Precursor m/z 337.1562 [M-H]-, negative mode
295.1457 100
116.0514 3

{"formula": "C20H22N2O3", "smiles": "COc1cc(C)cc(CNC(=O)C2Cc3ccccc3N2C(C)=O)c1", "instrument": "Bruker timsTOF Pro 2", "collision_energy": "20 eV", "ccs": "184.7"}
